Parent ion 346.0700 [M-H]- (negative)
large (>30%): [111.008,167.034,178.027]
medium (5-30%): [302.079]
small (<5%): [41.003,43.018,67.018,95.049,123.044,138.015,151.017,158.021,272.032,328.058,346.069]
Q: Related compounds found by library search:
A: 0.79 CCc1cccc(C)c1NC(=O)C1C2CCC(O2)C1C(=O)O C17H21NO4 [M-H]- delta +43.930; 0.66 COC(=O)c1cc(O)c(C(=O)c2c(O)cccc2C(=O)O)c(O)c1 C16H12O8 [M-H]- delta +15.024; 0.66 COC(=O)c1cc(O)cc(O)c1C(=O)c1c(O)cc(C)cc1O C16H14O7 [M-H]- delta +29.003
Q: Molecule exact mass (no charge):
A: 347.0781
Q: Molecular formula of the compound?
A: C15H13F4NO4
Q: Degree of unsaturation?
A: 8
Q: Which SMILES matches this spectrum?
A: O=C(O)C1C2CCC(O2)C1C(=O)Nc1ccc(F)c(C(F)(F)F)c1
Q: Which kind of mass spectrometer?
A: Orbitrap ID-X
Q: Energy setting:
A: NCE 20/30/60 merged
